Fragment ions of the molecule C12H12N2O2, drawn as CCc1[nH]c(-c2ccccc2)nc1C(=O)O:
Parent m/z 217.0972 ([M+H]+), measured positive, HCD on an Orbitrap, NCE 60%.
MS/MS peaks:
mz[217.097] = 220 C12H13N2O2+,
mz[171.091] = 189 C11H11N2+,
mz[155.060] = 147 C10H7N2+,
mz[144.080] = 278,
mz[144.044] = 892,
mz[130.065] = 134,
mz[118.065] = 122,
mz[116.049] = 423,
mz[104.049] = 999,
mz[97.007] = 96,
mz[95.049] = 159,
mz[91.054] = 180,
mz[89.038] = 179,
mz[68.049] = 864,
mz[56.049] = 311,
mz[41.038] = 129
